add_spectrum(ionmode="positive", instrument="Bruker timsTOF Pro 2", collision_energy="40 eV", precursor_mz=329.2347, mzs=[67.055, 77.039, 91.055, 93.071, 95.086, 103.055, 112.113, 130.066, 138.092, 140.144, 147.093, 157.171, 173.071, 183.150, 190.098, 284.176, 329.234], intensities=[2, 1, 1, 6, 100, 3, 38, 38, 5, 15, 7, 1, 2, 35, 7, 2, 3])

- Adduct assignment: [M+H]+
- Give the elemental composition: C19H28N4O
- SMILES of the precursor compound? c1ccc(CCNC(=O)NC2CCC(CN(C)C)CC2)cc1C#N
